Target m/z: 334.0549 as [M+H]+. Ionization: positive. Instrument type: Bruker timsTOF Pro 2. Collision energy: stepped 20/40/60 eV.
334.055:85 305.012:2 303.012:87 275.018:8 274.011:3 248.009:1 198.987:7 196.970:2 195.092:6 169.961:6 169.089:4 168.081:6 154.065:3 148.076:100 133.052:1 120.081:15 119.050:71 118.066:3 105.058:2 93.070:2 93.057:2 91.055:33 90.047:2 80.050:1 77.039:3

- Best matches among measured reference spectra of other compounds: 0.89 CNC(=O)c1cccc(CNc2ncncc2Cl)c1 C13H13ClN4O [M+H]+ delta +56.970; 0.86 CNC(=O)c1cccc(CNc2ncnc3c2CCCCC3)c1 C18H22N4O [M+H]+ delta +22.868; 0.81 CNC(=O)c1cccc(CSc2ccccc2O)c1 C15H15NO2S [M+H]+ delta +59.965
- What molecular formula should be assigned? C15H16BrN3O
- Give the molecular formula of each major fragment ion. 303.012 C14H12BrN2O+; 275.018 C13H12BrN2+; 198.987 C7H8BrN2+; 195.092 C13H11N2+; 148.076 C9H10NO+; 120.081 C8H10N+; 119.050 C8H7O+; 91.055 C7H7+
- In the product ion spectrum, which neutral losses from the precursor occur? CH5N (methylamine) to 303.012
- Identified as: 3-{[(3-bromo-5-methylpyridin-2-yl)amino]methyl}-N-methylbenzamide
- Any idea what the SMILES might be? CNC(=O)c1cccc(CNc2ncc(C)cc2Br)c1
